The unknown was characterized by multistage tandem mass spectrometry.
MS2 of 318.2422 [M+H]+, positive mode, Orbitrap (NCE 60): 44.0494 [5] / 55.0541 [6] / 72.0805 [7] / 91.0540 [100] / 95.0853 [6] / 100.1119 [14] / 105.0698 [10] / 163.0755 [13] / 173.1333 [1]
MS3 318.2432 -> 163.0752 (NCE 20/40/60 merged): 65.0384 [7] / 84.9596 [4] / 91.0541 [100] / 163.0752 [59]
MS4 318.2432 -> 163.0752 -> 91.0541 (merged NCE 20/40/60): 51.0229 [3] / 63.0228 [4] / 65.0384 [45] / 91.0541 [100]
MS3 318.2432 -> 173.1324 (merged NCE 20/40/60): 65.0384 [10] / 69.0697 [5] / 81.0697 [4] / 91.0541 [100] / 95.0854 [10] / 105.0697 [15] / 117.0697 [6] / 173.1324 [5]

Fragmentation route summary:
C20H32NO2+ -(C10H21N)-> C10H11O2+ -(C3H4O2)-> C7H7+
C20H32NO2+ -(C7H15NO2)-> C13H17+
formula: C20H31NO2
class: Benzene and substituted derivatives
smiles: c1(C(C(=O)OCCN(CC)CC)C2CCCCC2)ccccc1
name: drofenine
